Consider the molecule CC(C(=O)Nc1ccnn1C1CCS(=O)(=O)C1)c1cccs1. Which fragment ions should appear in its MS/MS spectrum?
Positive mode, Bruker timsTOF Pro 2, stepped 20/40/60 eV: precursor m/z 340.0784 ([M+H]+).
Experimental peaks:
30-100%:
340.079 111.027
5-30%:
228.044 222.070 202.065 119.017 110.035 84.056 77.039
0-5%:
113.022
CCS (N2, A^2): 174.6
